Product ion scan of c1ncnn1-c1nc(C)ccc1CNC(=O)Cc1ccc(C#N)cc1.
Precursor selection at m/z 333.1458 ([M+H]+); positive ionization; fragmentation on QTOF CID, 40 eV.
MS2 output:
m/z 173.083 [100] [C9H9N4+]  146.072 [42]  119.061 [14] [C7H7N2+]  116.050 [12] [C8H6N+]  118.065 [6] [C8H8N+]  91.055 [4] [C7H7+]  163.098 [4]  121.076 [3] [C7H9N2+]
Ion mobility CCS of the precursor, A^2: 182.0
